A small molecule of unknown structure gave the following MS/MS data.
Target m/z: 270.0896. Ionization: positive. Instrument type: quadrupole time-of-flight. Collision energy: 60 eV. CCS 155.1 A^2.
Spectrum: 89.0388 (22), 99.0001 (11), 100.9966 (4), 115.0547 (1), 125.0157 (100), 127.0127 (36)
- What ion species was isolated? [M+H]+
- Fragment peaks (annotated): 125.0157 C7H6Cl+, 89.0388 C7H5+
- Loss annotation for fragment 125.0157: C6H11NO3
- What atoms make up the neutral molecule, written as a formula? C13H16ClNO3
- Translate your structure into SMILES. OC(=O)CCNC(=O)C(C)Cc1cccc(Cl)c1
- Identified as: 3-{2-[(3-chlorophenyl)methyl]propanamido}propanoic acid
